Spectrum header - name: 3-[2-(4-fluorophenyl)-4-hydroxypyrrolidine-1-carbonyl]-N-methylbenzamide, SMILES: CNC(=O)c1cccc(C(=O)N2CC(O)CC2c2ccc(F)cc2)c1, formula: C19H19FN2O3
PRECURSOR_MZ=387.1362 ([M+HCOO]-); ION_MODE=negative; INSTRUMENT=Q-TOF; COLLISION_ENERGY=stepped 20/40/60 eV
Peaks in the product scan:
tall [over 30%] | 341.1312 [C19H18FN2O3-],387.1365
medium [5 to 30%] | 134.0598 [C8H8NO-],162.0563 [C9H8NO2-],191.0817 [C10H11N2O2-],219.0774 [C11H11N2O3-],323.1209 [C19H16FN2O2-],340.1322
CCS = 187.7
